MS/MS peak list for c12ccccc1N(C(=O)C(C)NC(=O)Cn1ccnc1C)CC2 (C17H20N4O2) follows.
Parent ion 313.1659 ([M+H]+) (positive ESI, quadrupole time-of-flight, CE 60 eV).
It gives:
m/e;I;assignment
81.0458;174;C4H5N2+
83.0613;522;C4H7N2+
91.0548;79;C7H7+
95.0609;1000;C5H7N2+
96.0687;777;C5H8N2+
105.0706;27;C8H9+
109.0768;37;C6H9N2+
115.0548;34;
117.0583;118;C8H7N+
118.0658;127;C8H8N+
120.0811;43;C8H10N+
123.0561;694;C6H7N2O+
130.0654;63;C9H8N+
132.0815;143;C9H10N+
146.0971;66;C10H12N+
166.0983;459;C8H12N3O+
